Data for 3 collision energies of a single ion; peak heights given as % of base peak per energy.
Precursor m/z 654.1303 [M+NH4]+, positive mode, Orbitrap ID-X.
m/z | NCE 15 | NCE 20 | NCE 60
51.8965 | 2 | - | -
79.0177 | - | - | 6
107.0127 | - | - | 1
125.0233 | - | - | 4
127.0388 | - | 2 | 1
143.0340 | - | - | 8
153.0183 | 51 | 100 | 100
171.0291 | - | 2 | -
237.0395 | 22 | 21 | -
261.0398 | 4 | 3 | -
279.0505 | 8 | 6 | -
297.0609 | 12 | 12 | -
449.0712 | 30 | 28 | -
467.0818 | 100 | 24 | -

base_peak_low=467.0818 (C20H19O13+); base_peak_high=153.0183 (C7H5O4+)
Formula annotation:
C27H24O18
Compound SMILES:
O(C(=O)c1cc(O)c(O)c(O)c1)C1C(OC(=O)c2cc(O)c(O)c(O)c2)OC(COC(=O)c2cc(O)c(O)c(O)c2)C(O)C1O
Chemical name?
1,2,6-Trigalloylglucose
In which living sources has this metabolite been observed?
Punica granatum, Juglans mandshurica, Oenothera laciniata, Euphorbia helioscopia and others
